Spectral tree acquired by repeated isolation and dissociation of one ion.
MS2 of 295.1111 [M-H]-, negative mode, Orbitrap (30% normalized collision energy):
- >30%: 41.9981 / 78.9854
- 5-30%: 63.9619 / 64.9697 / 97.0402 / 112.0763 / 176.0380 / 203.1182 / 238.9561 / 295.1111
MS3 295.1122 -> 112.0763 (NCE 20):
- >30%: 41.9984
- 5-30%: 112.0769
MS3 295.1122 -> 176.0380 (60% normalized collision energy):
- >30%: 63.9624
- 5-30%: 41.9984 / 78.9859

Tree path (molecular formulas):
C14H19N2O3S- -(C8H9NO2S)-> C6H10NO-
C14H19N2O3S- -(C8H9N)-> C6H10NO3S-
Formula: C14H20N2O3S
Smiles: Cc1cccc(CNC2(C(N)=O)CCS(=O)(=O)CC2)c1
Name: 4-{[(3-methylphenyl)methyl]amino}-1,1-dioxo-1lambda6-thiane-4-carboxamide
